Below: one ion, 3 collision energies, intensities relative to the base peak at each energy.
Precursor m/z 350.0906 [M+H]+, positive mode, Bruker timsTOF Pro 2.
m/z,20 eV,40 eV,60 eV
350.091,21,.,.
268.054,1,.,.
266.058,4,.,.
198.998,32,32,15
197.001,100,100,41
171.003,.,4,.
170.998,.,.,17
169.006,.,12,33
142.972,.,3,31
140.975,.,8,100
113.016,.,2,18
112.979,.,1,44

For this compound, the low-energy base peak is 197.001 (C9H6ClO3+) and the high-energy base peak is 140.975 (C6H2ClO2+).
What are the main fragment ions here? 197.001 C9H6ClO3+; 169.006 C8H6ClO2+; 140.975 C6H2ClO2+; 113.016 C6H6Cl+; 112.979 C5H2ClO+
Based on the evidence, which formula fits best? C16H16ClN3O4
Resolved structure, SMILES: Cc1nc(C2CCCN2C(=O)c2cc(Cl)c3c(c2)OCCO3)no1
